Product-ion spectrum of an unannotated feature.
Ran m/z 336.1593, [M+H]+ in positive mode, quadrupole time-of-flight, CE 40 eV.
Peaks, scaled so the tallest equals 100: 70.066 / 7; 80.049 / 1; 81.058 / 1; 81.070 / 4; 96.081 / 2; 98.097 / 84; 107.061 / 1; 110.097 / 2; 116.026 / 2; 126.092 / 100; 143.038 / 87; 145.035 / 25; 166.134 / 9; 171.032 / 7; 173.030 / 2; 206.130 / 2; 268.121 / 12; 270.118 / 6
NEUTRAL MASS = 335.1513
PRECURSOR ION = C16H23ClN5O+
FRAGMENTS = 268.121 C13H19ClN3O+; 171.032 C7H8ClN2O+; 166.134 C9H16N3+; 143.038 C6H8ClN2+; 126.092 C7H12NO+; 98.097 C6H12N+; 81.070 C6H9+; 70.066 C4H8N+
FORMULA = C16H22ClN5O
RDBE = 8
GROUPS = amide; piperidine; pyrazole; aryl chloride
SMILES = Cc1nn(CC(=O)N2CCCCC2Cn2cccn2)c(C)c1Cl
